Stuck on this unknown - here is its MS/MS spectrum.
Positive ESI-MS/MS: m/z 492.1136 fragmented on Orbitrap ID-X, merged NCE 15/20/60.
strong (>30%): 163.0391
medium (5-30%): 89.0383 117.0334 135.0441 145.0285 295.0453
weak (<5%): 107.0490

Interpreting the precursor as [M+NH4]+ gives M = 492.1136 - 18.0338, i.e. 474.0798 Da.
Candidates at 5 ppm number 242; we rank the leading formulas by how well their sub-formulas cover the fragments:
C22H18O12 -0.1 ppm, 100%
C18H14F4N4O7 -0.2 ppm, 100%
C16H11FN10O7 +0.3 ppm, 100%
Rather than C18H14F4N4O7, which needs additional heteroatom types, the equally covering C22H18O12 is selected (-0.1 ppm, RDBE 14).
Fragments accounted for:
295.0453 C13H11O8+, loss of C9H11NO4
163.0391 C9H7O3+, loss of C13H15NO9; caffeoyl acylium
145.0285 C9H5O2+, loss of C13H17NO10
135.0441 C8H7O2+, loss of C14H15NO10
117.0334 C8H5O+, loss of C14H17NO11
Biosynthesis-based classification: Shikimates and Phenylpropanoids; Phenylpropanoids (C6-C3)
Known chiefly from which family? Asteraceae
Which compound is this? Chicoric acid, C22H18O12, SMILES c1(O)cc(C=CC(=O)OC(C(=O)O)C(OC(=O)C=Cc2ccc(O)c(O)c2)C(=O)O)ccc1O.
